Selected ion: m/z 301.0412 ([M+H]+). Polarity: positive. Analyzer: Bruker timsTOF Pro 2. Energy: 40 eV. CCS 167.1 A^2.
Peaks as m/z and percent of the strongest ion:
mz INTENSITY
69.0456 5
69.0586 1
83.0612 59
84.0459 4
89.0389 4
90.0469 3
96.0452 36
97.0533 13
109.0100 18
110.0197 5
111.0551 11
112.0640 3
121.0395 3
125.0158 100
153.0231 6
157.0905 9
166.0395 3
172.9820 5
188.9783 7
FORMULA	C12H13ClN2O3S
SMILES	Cc1ccc(Cl)c(S(=O)(=O)NCc2ocnc2C)c1
